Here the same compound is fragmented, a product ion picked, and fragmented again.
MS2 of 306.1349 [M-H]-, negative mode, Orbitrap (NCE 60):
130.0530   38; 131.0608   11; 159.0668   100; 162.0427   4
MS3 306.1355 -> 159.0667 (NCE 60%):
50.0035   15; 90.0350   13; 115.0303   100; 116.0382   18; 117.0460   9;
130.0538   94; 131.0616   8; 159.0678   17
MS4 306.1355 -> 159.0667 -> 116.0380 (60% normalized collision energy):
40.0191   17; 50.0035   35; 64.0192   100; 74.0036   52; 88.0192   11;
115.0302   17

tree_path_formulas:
C17H16N5O- -(C9H9NO)-> C8H7N4- -(CH3N2)-> C7H4N2-
What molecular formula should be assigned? C17H17N5O. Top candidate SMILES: Cc1cc(C)cc(NC(=O)Cc2nc(-c3ccccn3)n[nH]2)c1. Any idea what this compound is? N~1~-(3,5-DIMETHYLPHENYL)-2-[3-(2-PYRIDYL)-1H-1,2,4-TRIAZOL-5-YL]ACETAMIDE.
